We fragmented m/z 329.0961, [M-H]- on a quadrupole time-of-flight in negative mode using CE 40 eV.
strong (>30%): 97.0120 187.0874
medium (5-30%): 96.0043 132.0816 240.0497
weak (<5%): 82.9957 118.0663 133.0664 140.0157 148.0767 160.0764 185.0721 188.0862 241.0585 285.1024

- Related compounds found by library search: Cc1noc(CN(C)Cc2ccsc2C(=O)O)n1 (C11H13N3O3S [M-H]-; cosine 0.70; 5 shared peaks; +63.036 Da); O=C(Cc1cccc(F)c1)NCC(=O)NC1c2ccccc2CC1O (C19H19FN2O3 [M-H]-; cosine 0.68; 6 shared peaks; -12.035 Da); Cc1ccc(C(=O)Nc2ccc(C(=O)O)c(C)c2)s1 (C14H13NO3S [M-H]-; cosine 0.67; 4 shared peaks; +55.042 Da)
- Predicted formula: C17H18N2O3S
- Which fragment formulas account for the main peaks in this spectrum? 187.0874 C11H11N2O-; 132.0816 C9H10N-; 97.0120 C5H5S-
- What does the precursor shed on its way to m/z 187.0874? C6H6O2S
- SMILES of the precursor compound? Cc1cccc(C2C(=O)NCCN2Cc2csc(C(=O)O)c2)c1
